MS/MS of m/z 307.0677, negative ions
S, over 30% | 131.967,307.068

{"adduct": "[M-H]-", "formula": "C15H17ClN2OS", "smiles": "Cc1nc(Cl)sc1C(=O)Nc1ccc(C(C)(C)C)cc1", "instrument": "Orbitrap ID-X", "collision_energy": "NCE 20"}
